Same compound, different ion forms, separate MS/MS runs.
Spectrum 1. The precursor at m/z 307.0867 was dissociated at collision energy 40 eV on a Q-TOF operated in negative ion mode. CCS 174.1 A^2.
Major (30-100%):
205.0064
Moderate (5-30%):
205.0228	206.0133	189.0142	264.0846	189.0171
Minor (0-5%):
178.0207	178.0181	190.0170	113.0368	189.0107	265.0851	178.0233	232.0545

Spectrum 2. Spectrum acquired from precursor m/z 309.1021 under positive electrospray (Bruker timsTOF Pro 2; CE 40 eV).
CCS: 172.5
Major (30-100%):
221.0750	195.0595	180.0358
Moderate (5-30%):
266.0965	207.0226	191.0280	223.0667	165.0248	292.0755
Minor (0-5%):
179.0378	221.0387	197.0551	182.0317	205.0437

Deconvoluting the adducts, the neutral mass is 308.0940 from 307.0867 as [M-H]-, 308.0948 from 309.1021 as [M+H]+.
Q: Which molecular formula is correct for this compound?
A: C13H16N4O3S
Q: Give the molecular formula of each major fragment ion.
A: from the [M-H]- precursor, 232.0545 C11H10N3OS-, 205.0064 C9H5N2O2S-, 178.0207 C8H6N2OS-, 113.0368 C4H5N2O2-
Q: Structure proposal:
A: COc1cc2nc(C)sc2cc1NC(=O)C(C)NC(N)=O
